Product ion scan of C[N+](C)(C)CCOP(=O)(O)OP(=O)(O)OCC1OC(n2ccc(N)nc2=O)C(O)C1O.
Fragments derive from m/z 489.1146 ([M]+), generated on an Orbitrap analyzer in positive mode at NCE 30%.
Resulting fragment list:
112.050 [3] (C4H6N3O+)
184.073 [49] (C5H15NO4P+)
226.082 [6] (C9H12N3O4+)
246.029 [3] (C5H14NO6P2+)
264.039 [100] (C5H16NO7P2+)
280.094 [4]
360.060 [7] (C10H20NO9P2+)
